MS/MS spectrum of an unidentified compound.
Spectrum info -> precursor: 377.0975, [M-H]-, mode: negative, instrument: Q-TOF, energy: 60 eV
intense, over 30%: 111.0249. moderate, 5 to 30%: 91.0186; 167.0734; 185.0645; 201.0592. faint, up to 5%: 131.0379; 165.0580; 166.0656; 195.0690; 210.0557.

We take [M-H]-, so the intact neutral weighs 377.0975 + 1.0073 = 378.1048 Da.
Formula: C18H19FN2O4S, -0.5 ppm, RDBE 10 (one of 150 candidates at 10 ppm).
With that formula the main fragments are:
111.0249 C6H4FO-, loss of C12H14N2O3S
91.0186 C6H3O-, loss of C12H15FN2O3S
Portions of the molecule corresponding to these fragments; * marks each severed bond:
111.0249 *Oc1ccccc1F
91.0186 *Oc1ccccc1*
Solution: 2-(2-fluorophenoxy)-N-[4-(pyrrolidine-1-sulfonyl)phenyl]acetamide (C18H19FN2O4S), SMILES O=C(COc1ccccc1F)Nc1ccc(S(=O)(=O)N2CCCC2)cc1.
